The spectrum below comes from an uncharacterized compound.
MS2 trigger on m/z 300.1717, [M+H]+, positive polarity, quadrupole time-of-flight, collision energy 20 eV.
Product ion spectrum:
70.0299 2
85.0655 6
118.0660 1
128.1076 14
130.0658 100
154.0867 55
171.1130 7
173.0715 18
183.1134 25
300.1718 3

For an [M+H]+ ion, the uncharged species has mass 300.1717 - 1.0073 = 299.1644 Da.
There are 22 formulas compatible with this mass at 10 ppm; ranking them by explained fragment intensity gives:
C17H21N3O2 +3.5 ppm, 99%
C10H21N9S +1.2 ppm, 79%
C8H23FN7O2P +3.1 ppm, 75%
C10H18FN9O +8.7 ppm, 56%
The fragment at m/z 85.0655 argues against C10H21N9S, since only C17H21N3O2 gives a fit, namely C5H9O+.
Fragments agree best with C17H21N3O2, which has 9 rings plus double bonds and a +3.5 ppm error.
Fragment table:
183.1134 C9H15N2O2+, loss of C8H7N
173.0715 C10H9N2O+, loss of C7H13NO
154.0867 C8H12NO2+, loss of C9H10N2
130.0658 C9H8N+, loss of C8H14N2O2
128.1076 C7H14NO+, loss of C10H8N2O
Candidate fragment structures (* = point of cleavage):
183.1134 *CNC(=O)N1CCOC2(CCC2)C1
173.0715 *C(=O)NCc1cc2ccccc2[nH]1
154.0867 *C(=O)N1CCOC2(CCC2)C1
130.0658 *Cc1cc2ccccc2[nH]1
Annotation: O=C(NCc1cc2ccccc2[nH]1)N1CCOC2(CCC2)C1, C17H21N3O2
